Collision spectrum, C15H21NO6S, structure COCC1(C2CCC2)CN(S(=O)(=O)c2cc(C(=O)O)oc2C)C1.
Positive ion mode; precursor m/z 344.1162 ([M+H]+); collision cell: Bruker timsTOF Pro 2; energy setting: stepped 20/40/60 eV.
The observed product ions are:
**over 30%** 188.9858 344.1171 141.0188 95.0863
**5 to 30%** 218.0124 124.1127 312.0908 232.0280
Collision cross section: 178.3
